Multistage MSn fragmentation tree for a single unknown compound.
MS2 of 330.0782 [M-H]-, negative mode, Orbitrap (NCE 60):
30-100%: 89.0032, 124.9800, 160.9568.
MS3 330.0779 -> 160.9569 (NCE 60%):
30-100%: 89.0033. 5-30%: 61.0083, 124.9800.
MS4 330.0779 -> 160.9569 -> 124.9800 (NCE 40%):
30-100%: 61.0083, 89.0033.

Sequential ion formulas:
C14H18Cl2N3O2- -(C8H15N3O)-> C6H3Cl2O- -(ClH)-> C6H2ClO-
Question: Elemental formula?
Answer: C14H19Cl2N3O2
Question: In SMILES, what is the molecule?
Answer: CN1CCN(C)C(CNC(=O)c2c(O)cc(Cl)cc2Cl)C1
